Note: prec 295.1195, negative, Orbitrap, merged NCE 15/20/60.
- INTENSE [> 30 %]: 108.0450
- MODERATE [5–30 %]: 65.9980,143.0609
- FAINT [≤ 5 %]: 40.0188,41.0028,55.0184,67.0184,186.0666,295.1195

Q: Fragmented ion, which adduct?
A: [M-H]-
Q: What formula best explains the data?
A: C16H16N4O2
Q: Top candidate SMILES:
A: CC(NC(=O)c1cc(C2CC2)on1)c1nc2ccccc2[nH]1
